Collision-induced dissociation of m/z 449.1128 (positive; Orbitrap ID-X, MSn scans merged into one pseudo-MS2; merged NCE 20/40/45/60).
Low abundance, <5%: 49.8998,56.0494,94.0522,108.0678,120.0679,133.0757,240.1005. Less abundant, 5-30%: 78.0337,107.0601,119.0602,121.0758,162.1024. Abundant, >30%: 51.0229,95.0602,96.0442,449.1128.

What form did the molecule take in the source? [M+H]+. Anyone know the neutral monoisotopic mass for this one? 448.1061. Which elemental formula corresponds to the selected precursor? C20H25N4O2S3+. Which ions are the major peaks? 162.1024 C9H12N3+, 121.0758 C7H9N2+, 119.0602 C7H7N2+, 108.0678 C6H8N2+, 107.0601 C6H7N2+, 95.0602 C5H7N2+, 78.0337 C5H4N+, 51.0229 C4H3+. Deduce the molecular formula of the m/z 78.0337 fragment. C5H4N+. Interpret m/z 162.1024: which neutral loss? C11H13NO2S3. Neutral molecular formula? C20H24N4O2S3. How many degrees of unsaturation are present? 11. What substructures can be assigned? sulfonamide; pyridine; piperazine; thiophene; thiazole. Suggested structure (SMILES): CC(C)(C)c1csc(-c2csc(S(=O)(=O)N3CCN(c4ccccn4)CC3)c2)n1. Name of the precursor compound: 1-{[4-(4-TERT-BUTYL-1,3-THIAZOL-2-YL)THIOPHEN-2-YL]SULFONYL}-4-(PYRIDIN-2-YL)PIPERAZINE.
